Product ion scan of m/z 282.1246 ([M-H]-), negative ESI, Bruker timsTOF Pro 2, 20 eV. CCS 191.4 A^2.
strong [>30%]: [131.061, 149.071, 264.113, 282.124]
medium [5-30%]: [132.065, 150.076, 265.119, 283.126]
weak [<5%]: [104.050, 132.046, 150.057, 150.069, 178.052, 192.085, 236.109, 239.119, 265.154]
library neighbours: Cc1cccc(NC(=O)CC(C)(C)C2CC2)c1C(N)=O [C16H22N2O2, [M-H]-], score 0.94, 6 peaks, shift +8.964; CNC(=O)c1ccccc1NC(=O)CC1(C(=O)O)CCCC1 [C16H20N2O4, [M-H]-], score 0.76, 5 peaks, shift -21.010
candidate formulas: C16H17N3O2 (-0.7 ppm), C8H19ClFN7O (-1.7 ppm), C10H19F2N3O4 (-8.8 ppm); 22 CHNOPSFCl formulas within 10 ppm
formula: C16H17N3O2
smiles: Cc1cccc(NC(=O)CCc2ccncc2)c1C(N)=O
name: 2-methyl-6-[3-(pyridin-4-yl)propanamido]benzamide
